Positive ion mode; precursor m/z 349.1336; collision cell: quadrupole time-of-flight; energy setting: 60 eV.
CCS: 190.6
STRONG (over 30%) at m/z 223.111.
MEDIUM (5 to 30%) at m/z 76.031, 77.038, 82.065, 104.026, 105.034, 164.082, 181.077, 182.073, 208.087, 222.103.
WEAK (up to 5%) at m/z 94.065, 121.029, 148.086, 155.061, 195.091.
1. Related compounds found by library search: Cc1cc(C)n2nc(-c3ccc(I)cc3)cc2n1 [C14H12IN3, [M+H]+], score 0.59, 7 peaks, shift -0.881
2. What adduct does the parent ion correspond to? [M+H]+
3. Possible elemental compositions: C16H20N4O3S (+2.0 ppm), C12H20N4O8 (-5.1 ppm), C19H22FO3P (-7.9 ppm), C16H25FO3S2 (+9.8 ppm); 88 CHNOPSFCl formulas within 10 ppm
4. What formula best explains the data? C16H20N4O3S
5. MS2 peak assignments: 208.087 C13H10N3+, 164.082 C8H10N3O+, 105.034 C7H5O+, 77.038 C6H5+, 76.031 C6H4+
6. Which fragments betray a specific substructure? 105.034 = benzoyl, 77.038 = phenyl
7. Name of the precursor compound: N-(5-cyclopropyl-1-methyl-1H-pyrazol-3-yl)-3-(dimethylsulfamoyl)benzamide
8. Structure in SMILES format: CN(C)S(=O)(=O)c1cccc(C(=O)Nc2cc(C3CC3)n(C)n2)c1
